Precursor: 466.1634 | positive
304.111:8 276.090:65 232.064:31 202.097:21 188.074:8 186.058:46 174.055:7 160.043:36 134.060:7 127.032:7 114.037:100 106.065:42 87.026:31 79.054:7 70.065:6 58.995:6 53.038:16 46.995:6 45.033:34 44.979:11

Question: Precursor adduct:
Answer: [M+H]+
Question: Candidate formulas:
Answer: C16H28ClN7O5S (0.0 ppm), C16H34Cl2FN5OS2 (-1.0 ppm), C21H27N3O7S (-1.8 ppm), C14H33ClN5O6PS (-3.5 ppm), C23H29FNO4PS (+4.8 ppm); 127 CHNOPSFCl formulas within 5 ppm
Question: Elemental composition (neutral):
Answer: C21H27N3O7S
Question: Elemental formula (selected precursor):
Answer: C21H28N3O7S+
Question: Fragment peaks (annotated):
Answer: 276.090 C11H18NO5S+, 186.058 C8H12NO2S+, 114.037 C5H8NS+
Question: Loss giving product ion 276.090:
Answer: C10H10N2O2
Question: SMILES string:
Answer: CCOC(=O)OC(C)OC(=O)C1N2C(=O)C(NC(=O)C(N)c3ccccc3)C2SC1(C)C
Question: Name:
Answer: bacampicillin
Question: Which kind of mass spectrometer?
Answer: Orbitrap ID-X, MSn scans merged into one pseudo-MS2
Question: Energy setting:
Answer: stepped or merged NCE 15/20/40/60
